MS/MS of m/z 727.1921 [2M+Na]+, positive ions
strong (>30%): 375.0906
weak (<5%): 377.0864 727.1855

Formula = C15H17FN4O3S
Instrument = Bruker timsTOF Pro 2
Collision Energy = 20 eV
Ccs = 257.1
